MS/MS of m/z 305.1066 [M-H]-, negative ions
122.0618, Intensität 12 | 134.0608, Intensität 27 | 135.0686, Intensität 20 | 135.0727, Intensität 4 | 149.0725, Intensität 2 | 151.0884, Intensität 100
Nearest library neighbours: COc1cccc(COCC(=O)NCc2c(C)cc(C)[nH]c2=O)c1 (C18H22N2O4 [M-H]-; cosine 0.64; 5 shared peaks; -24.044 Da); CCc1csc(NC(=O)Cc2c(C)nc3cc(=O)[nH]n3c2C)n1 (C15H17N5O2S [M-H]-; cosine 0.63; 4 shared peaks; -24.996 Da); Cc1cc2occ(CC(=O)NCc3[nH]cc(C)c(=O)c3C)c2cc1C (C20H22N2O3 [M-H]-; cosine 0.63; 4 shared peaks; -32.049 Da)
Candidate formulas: C14H18N4O2S (-3.8 ppm), C10H20F2O8 (+4.1 ppm), C10H21ClF2N2O4 (-6.3 ppm); 46 CHNOPSFCl formulas within 10 ppm
Neutral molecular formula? C14H18N4O2S
Annotated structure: Cc1cc(C)c(CNC(=O)NCc2cnc(C)s2)c(=O)[nH]1
MS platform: Bruker timsTOF Pro 2
Energy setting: 40 eV
CCS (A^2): 174.0
